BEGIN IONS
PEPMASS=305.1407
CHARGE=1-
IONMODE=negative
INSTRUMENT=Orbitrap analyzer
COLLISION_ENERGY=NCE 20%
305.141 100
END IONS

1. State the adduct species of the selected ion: [M-H]-
2. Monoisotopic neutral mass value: 306.1481
3. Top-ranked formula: C18H18N4O
